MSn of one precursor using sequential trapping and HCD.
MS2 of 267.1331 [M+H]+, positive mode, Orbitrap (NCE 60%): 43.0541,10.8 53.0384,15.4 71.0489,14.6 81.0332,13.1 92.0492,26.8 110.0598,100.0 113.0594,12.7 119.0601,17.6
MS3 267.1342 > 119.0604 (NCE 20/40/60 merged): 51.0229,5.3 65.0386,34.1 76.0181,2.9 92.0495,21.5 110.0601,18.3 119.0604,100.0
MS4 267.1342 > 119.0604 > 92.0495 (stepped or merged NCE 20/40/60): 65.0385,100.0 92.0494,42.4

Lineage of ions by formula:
C13H19N2O4+ -(C6H12O4)-> C7H7N2+ -(CHN)-> C6H6N+
Question: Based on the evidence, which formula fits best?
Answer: C13H18N2O4
Question: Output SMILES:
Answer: COCC(C)(CC(=O)O)NC(=O)c1cccc(C)n1
